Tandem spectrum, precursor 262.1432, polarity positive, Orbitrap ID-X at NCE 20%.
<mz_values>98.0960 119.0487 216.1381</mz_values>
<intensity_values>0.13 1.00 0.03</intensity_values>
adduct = [M+H]+
candidate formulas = C9H20N5O2P (+1.8 ppm), C15H19NO3 (-2.2 ppm), C10H19F4NO2 (+2.8 ppm), C8H16FN7O2 (+3.7 ppm), C8H19N7OS (-4.8 ppm); 7 CHNOPSFCl formulas within 5 ppm
formula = C15H19NO3
fragments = 119.0487 C8H7O+; 98.0960 C6H12N+
groups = carboxylic acid; amide; benzene ring
smiles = C1CCCC(NC(=O)c2ccccc2C)(C(=O)O)C1
name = 1-(2-methylbenzamido)cyclohexane-1-carboxylic acid
